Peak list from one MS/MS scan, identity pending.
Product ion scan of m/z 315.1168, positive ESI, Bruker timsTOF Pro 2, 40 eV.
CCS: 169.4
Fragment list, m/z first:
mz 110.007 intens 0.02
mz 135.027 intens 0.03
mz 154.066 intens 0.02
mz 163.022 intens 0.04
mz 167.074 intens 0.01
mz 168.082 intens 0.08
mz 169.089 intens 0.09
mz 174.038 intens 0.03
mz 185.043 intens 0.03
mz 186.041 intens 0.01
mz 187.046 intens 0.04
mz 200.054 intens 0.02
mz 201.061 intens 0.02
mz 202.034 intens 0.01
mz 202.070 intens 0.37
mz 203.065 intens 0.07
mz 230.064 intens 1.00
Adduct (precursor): [M+H-NH3]+
What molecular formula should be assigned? C17H21N3O2S
Deduced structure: CC(C(N)=O)N(C)C(=O)c1c(-n2cccc2)sc2c1CCCC2
